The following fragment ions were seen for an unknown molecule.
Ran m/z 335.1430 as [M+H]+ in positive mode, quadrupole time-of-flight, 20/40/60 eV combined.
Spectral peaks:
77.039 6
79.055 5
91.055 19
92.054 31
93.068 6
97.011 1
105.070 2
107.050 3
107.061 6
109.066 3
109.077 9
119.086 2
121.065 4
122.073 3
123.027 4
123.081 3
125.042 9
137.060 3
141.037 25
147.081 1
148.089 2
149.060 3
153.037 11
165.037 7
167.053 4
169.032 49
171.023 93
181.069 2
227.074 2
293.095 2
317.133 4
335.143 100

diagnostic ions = 77.039 = phenyl
formula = C17H22N2O3S
smiles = CCCOc1cc(C)c(C)cc1S(=O)(=O)NCc1ccccn1
